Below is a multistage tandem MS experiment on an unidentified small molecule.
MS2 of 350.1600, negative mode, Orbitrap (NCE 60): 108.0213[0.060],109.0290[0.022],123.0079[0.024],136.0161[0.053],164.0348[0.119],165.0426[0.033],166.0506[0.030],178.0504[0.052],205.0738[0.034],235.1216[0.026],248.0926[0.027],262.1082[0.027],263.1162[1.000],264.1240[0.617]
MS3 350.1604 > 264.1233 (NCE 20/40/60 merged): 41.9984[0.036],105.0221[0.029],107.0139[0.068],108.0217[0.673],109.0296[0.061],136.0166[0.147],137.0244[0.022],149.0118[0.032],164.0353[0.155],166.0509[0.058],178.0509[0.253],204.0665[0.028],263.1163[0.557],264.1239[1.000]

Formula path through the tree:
C18H24NO6- -(C4H6O2)-> C14H18NO4-
ADDUCT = [M-H]-
FORMULA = C18H25NO6
SMILES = OC(=O)COc1ccc(C(=O)N(C)CC2CCCCO2)cc1OCC
